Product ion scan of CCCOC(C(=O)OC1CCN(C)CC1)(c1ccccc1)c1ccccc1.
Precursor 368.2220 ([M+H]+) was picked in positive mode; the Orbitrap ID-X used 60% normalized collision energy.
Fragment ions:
44.0493 -> 51.8 C2H6N+ | 55.0539 -> 14.3 C4H7+ | 70.0647 -> 14.3 C4H8N+ | 84.0803 -> 7.7 C5H10N+ | 94.0648 -> 2.8 C6H8N+ | 95.0487 -> 6.6 C6H7O+ | 96.0803 -> 33.4 C6H10N+ | 98.0959 -> 75.3 C6H12N+ | 105.0330 -> 100.0 | 114.0909 -> 19.8 C6H12NO+ | 116.1065 -> 55.4 C6H14NO+ | 152.0615 -> 2.6 C12H8+ | 158.1535 -> 5.8 | 165.0694 -> 3.9 C13H9+ | 167.0851 -> 16.1 C13H11+ | 183.0800 -> 18.1 C13H11O+
